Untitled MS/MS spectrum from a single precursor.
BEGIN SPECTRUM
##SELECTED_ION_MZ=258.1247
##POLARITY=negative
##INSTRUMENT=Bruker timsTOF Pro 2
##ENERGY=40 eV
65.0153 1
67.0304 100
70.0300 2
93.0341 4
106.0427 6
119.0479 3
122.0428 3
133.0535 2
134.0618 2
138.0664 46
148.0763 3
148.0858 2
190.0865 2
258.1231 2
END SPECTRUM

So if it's [M-H]-, the molecule itself is 258.1247 + 1.0073 = 259.1320 Da.
Taking C14H17N3O2 from the 14 candidates at 10 ppm (-0.4 ppm error, RDBE 8).
Going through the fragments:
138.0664 C6H8N3O-, loss of C8H8O
93.0341 C6H5O-, loss of C8H11N3O
67.0304 C3H3N2-, loss of C11H13NO2
Parts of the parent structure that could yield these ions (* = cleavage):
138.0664 *NC(=O)CCn1cccn1
93.0341 *c1ccc(O)cc1
67.0304 *n1cccn1
These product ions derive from O=C(CCn1cccn1)NCCc1ccc(O)cc1, molecular formula C14H17N3O2.
